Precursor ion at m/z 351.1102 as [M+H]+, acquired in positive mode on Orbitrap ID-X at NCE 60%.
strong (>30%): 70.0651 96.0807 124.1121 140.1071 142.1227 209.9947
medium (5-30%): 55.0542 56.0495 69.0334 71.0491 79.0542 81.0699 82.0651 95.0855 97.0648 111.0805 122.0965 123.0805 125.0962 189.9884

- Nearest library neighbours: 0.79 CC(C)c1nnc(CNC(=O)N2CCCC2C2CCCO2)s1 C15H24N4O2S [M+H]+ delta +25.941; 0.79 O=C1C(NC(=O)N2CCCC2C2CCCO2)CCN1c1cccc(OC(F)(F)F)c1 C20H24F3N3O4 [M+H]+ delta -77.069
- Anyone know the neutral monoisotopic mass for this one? 350.1024
- Which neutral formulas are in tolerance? C13H17F3N4O2S (+1.4 ppm), C18H20ClFN2S (+2.7 ppm), C14H20ClFN2O5 (-4.4 ppm), C10H24ClFN4O2S2 (+4.6 ppm); 48 CHNOPSFCl formulas within 5 ppm
- Proposed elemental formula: C13H17F3N4O2S
- Any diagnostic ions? 70.0651 = pyrrolinium (proline/pyrrolidine immonium)
- Give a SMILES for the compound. O=C(Nc1nnc(CC(F)(F)F)s1)N1CCCC1C1CCCO1
